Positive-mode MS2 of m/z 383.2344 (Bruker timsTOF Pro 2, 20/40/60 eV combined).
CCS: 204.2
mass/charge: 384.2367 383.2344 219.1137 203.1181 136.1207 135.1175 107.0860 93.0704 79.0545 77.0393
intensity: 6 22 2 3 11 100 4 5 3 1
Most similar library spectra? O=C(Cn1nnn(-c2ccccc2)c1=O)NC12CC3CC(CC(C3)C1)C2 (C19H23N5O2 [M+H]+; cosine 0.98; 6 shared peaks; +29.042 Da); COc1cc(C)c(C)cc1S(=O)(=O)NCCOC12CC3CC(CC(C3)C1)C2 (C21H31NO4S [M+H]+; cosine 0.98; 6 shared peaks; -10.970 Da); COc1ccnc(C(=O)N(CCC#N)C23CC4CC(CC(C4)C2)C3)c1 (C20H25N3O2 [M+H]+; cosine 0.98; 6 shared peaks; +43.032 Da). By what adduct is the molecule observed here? [M+H]+. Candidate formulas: C17H36Cl2N4O (+1.3 ppm), C23H30N2O3 (+3.9 ppm), C18H31ClN6O (+6.1 ppm), C16H35FN4OS2 (+9.1 ppm); 47 CHNOPSFCl formulas within 10 ppm. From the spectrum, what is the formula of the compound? C23H30N2O3. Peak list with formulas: 135.1175 C10H15+, 107.0860 C8H11+, 93.0704 C7H9+, 79.0545 C6H7+. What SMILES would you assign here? O=C(O)c1ccc(CN2CCN(C(=O)C34CC5CC(CC(C5)C3)C4)CC2)cc1. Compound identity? 4-{[4-(adamantane-1-carbonyl)piperazin-1-yl]methyl}benzoic acid.
